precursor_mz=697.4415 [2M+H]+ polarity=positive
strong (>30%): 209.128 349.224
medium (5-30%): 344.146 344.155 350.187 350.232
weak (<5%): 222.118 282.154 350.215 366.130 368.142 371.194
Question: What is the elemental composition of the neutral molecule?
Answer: C18H28N4O3
Question: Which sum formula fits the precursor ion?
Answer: C36H57N8O6+
Question: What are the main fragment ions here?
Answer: 349.224 C18H29N4O3+; 209.128 C11H17N2O2+
Question: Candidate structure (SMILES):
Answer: C1CC(NC(=O)NCC(=O)NCCc2ccccc2OC)CCC1N
Question: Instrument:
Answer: Bruker timsTOF Pro 2
Question: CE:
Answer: 20 eV
Question: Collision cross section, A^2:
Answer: 267.6
